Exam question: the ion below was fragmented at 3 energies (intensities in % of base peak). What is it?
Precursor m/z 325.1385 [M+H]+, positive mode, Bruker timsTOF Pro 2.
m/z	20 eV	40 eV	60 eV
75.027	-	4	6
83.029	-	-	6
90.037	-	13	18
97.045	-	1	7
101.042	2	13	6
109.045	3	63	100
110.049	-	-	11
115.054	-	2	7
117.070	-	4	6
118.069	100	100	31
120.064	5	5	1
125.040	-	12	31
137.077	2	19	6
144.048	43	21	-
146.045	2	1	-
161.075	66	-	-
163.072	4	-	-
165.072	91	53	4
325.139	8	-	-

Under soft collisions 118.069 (C5H12NS+) leads; under hard collisions 109.045 (C7H6F+) leads.
Interpreted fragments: 165.072 C10H10FO+; 161.075 C6H13N2OS+; 137.077 C9H10F+; 125.040 C7H6FO+; 118.069 C5H12NS+; 109.045 C7H6F+; 101.042 C5H9S+; 90.037 C3H8NS+. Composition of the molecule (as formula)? C16H21FN2O2S. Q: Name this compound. N-(7-fluoro-2,3,4,5-tetrahydro-1-benzoxepin-5-yl)-1,4-thiazepane-4-carboxamide. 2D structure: O=C(NC1CCCOc2ccc(F)cc21)N1CCCSCC1.
